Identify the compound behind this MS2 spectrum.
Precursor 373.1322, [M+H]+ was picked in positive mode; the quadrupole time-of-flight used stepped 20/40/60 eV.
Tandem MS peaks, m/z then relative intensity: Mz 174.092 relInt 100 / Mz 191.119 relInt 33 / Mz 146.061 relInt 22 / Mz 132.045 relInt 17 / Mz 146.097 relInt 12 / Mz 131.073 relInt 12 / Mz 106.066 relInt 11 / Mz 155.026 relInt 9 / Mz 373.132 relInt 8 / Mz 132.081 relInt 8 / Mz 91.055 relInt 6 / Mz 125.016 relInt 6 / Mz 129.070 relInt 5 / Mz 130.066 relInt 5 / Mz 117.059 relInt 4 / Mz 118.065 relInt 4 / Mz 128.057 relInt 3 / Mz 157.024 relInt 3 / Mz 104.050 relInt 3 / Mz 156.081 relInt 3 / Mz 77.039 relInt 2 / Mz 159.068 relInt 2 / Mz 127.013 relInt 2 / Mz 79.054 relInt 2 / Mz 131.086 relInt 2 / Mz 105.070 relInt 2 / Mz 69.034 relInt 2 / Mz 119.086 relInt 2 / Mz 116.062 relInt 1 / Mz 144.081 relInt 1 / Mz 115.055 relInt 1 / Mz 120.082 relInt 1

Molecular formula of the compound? C20H21ClN2O3
Q: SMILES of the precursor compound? c1c(CNC(=O)Cc2cc(Cl)ccc2OC)cccc1NC(=O)C1CC1
